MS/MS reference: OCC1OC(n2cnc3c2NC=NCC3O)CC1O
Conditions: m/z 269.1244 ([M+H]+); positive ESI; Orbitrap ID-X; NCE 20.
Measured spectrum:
1) 153.077 = 100 C6H9N4O+
2) 135.067 = 26 C6H7N4+
3) 269.125 = 7 C11H17N4O4+
4) 117.055 = 3 C5H9O3+
